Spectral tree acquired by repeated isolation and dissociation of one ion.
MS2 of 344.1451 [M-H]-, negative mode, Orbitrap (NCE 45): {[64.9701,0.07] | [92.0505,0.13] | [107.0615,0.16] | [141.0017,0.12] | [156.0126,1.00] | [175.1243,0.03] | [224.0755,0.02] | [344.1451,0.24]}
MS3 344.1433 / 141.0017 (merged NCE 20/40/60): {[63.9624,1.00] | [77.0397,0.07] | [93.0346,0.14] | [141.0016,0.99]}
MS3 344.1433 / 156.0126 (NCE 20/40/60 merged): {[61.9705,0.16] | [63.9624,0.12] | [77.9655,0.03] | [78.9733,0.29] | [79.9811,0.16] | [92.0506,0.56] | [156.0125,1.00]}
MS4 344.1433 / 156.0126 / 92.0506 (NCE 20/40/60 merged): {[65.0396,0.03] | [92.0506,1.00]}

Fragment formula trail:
C18H22N3O2S-, minus C12H17N3 gives C6H5O2S-
C18H22N3O2S-, minus C12H16N2 gives C6H6NO2S-, minus O2S gives C6H6N-
Q: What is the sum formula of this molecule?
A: C18H23N3O2S
Q: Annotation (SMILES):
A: Cc1cc(N2CCC(CNS(=O)(=O)c3ccccc3)CC2)ccn1
